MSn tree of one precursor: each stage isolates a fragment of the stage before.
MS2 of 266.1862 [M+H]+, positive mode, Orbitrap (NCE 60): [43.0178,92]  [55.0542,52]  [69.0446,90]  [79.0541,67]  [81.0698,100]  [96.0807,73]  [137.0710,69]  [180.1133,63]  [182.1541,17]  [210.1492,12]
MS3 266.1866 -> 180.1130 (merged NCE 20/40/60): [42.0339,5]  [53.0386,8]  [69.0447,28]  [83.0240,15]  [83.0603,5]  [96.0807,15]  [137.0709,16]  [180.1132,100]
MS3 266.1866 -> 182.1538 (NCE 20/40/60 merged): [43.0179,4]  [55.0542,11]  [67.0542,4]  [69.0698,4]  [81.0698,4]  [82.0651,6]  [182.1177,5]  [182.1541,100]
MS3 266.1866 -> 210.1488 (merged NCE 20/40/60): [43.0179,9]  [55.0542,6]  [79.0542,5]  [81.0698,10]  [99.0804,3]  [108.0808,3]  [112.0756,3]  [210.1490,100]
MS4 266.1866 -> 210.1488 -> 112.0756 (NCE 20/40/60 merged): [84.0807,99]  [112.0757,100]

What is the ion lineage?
C14H24N3O2+ -(C5H10O)-> C9H14N3O+
C14H24N3O2+ -(C3H4N2O)-> C11H20NO+
C14H24N3O2+ -(C2H4N2)-> C12H20NO2+ -(C6H10O)-> C6H10NO+
Formula	C14H23N3O2
Smiles	Cc1noc(C2CCN(CC3CCCCO3)CC2)n1
